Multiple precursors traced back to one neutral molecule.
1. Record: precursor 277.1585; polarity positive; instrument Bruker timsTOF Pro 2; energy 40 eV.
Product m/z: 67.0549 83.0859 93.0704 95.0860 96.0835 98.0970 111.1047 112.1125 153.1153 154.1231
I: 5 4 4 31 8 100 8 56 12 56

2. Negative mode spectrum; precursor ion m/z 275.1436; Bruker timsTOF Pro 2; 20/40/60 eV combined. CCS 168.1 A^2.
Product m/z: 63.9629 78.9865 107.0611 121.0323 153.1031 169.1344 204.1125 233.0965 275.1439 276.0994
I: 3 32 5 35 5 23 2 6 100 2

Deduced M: 276.1512 from 277.1585 as [M+H]+, 276.1509 from 275.1436 as [M-H]-.
formula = C12H24N2O3S
fragments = from the [M-H]- precursor, 233.0965 C9H17N2O3S-; 169.1344 C9H17N2O-; 153.1031 C8H13N2O-; 121.0323 C4H9O2S-; 78.9865 CH3O2S-
smiles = CC1CCCNC1CNC(=O)CS(=O)(=O)C(C)C
name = N-[(3-methylpiperidin-2-yl)methyl]-2-(propane-2-sulfonyl)acetamide
